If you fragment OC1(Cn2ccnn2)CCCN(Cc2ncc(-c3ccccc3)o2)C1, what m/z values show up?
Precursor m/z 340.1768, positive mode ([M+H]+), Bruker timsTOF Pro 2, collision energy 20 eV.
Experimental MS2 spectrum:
103.054 6
114.092 2
158.060 100
195.124 41
253.134 6
271.144 5
322.167 3
340.177 89
Collision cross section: 179.1
